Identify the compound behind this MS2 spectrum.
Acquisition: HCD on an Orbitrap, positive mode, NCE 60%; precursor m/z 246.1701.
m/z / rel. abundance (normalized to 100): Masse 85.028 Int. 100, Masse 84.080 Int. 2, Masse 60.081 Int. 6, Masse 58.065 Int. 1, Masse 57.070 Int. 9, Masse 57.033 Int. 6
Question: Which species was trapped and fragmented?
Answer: [M]+
Question: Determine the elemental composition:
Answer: C12H24NO4+
Question: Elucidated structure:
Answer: C(CC(=O)O)(C[N+](C)(C)C)OC(=O)CC(C)C
Question: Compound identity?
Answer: isovaleryl-l-carnitine
